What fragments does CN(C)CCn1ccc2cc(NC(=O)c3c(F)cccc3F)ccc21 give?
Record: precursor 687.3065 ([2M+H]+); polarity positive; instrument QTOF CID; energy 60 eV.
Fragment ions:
70.0655 <6%> = C4H8N+
71.0736 <3%> = C4H9N+
72.0818 <81%> = C4H10N+
134.0586 <3%>
187.1244 <3%>
273.0836 <55%> = C15H11F2N2O+
301.1151 <28%> = C17H15F2N2O+
344.1572 <100%> = C19H20F2N3O+
Collision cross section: 251.2
